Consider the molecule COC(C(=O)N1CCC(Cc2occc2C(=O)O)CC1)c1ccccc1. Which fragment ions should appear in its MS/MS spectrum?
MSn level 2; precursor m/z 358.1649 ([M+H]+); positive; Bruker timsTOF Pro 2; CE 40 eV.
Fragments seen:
82.066 33 C5H8N+
91.055 164 C7H7+
118.066 26 C8H8N+
120.081 25 C8H10N+
125.024 39 C6H5O3+
172.112 69 C12H14N+
208.097 52 C11H14NO3+
298.144 999 C18H20NO3+
